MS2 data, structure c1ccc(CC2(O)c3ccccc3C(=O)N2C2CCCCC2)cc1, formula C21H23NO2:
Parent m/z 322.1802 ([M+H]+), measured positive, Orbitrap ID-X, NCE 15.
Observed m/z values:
strong (>30%): 223.0754
medium (5-30%): 100.1119 195.0804 322.1799
